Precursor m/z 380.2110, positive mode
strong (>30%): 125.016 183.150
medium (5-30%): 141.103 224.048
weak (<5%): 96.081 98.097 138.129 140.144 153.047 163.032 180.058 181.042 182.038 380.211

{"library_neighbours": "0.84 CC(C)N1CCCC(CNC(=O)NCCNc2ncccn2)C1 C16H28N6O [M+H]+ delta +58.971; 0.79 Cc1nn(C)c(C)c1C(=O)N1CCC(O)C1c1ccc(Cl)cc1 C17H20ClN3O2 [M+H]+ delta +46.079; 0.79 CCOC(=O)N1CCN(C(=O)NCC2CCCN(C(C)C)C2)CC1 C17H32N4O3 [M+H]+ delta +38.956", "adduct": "[M+H]+", "candidate_formulas": "C20H30ClN3O2 (+2.8 ppm), C18H26FN5O3 (+4.6 ppm), C13H24F3N9O (-4.9 ppm), C13H27ClFN9O (+6.9 ppm), C14H29N5O7 (-7.8 ppm); 45 CHNOPSFCl formulas within 10 ppm", "formula": "C20H30ClN3O2", "precursor_ion": "C20H31ClN3O2+", "fragments": "224.048 C11H11ClNO2+, 183.150 C10H19N2O+, 181.042 C10H10ClO+, 180.058 C10H11ClN+, 153.047 C9H10Cl+, 141.103 C7H13N2O+, 140.144 C9H18N+, 125.016 C7H6Cl+", "smiles": "CC(C)N1CCCC(CNC(=O)N2CCC(O)C2c2ccc(Cl)cc2)C1", "instrument": "Bruker timsTOF Pro 2", "collision_energy": "40 eV", "ccs": "189.3"}
